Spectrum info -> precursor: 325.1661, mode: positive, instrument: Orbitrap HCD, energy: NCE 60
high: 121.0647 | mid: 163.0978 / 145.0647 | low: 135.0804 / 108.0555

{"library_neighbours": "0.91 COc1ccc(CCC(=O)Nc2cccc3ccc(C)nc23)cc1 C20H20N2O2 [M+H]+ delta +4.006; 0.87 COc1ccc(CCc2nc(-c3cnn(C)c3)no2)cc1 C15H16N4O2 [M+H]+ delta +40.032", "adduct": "[M+H]+", "formula": "C18H20N4O2", "fragments": "163.0978 C8H11N4+, 145.0647 C10H9O+, 121.0647 C8H9O+", "groups": "amide; methoxy; benzene ring; pyridine", "smiles": "CCc1nc2c(NC(=O)CCc3ccc(OC)cc3)cccn2n1", "name": "N-{2-ETHYL-[1,2,4]TRIAZOLO[1,5-A]PYRIDIN-8-YL}-3-(4-METHOXYPHENYL)PROPANAMIDE"}
